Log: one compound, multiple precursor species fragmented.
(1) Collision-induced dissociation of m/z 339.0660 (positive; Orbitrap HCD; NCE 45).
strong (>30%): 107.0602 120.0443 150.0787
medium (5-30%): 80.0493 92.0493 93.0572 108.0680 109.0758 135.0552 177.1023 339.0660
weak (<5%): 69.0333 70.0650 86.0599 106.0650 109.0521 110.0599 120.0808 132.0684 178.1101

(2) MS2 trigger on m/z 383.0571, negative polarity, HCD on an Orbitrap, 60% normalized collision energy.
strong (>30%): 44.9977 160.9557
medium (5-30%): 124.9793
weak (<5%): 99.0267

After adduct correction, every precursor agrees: 338.0587 from 339.0660 as [M+H]+, 338.0589 from 383.0571 as [M+HCOO]-.
- Which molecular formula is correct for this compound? C16H16Cl2N2O2
- Assigned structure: O=C(CCCOc1ccc(Cl)cc1Cl)NCc1ccncc1
